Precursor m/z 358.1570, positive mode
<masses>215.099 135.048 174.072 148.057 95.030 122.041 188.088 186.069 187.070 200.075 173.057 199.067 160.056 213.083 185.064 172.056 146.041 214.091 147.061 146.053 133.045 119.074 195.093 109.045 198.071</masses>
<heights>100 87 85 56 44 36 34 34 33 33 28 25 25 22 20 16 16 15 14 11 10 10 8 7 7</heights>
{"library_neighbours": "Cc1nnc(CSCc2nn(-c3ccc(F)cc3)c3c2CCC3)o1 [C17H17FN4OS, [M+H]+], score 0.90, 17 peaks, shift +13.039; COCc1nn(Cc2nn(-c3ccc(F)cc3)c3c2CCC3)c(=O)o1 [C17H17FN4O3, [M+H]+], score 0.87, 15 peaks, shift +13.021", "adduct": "[M+H]+", "candidate_formulas": "C21H24ClNO2 (+0.5 ppm), C19H20FN3O3 (+2.4 ppm), C7H20F5N9S (+4.1 ppm), C15H16FN9O (+9.9 ppm); 68 CHNOPSFCl formulas within 10 ppm", "formula": "C19H20FN3O3", "fragments": "215.099 C13H12FN2+; 200.075 C12H9FN2+; 95.030 C6H4F+", "smiles": "O=C1CCC(C(=O)OCc2nn(-c3ccc(F)cc3)c3c2CCC3)CN1", "instrument": "Bruker timsTOF Pro 2", "collision_energy": "60 eV", "ccs": "182.8"}
